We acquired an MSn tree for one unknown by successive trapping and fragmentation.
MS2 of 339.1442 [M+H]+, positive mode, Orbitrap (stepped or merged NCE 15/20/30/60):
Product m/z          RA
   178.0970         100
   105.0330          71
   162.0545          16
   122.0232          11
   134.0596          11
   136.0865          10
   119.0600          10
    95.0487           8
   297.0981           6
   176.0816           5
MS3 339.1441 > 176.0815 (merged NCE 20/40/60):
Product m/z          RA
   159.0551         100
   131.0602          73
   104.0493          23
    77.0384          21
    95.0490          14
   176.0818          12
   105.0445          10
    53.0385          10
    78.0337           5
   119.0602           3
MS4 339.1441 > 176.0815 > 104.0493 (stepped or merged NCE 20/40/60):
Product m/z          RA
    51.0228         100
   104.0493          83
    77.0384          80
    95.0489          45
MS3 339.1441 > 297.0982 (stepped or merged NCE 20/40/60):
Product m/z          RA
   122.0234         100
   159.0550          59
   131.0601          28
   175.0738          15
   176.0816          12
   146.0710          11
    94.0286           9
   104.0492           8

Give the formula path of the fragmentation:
C18H19N4O3+ -(C9H9NO2)-> C9H10N3O+ -(C2H4N2O)-> C7H6N+
C18H19N4O3+ -(C3H6)-> C15H13N4O3+
{"formula": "C18H18N4O3", "smiles": "c1cccc(C(=O)NCC(=O)NN=Cc2ccc(NC(C)=O)cc2)c1"}
